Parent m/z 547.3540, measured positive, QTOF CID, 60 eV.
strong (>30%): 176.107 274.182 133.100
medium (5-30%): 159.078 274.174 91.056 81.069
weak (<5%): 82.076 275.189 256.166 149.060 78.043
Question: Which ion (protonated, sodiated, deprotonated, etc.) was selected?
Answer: [2M+H]+
Question: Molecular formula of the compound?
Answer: C17H23NO2
Question: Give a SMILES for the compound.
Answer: c1cc(C(=O)NC2CCC(O)CC2)cc2c1CCCC2
Question: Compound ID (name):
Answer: N-(4-hydroxycyclohexyl)-5,6,7,8-tetrahydronaphthalene-2-carboxamide
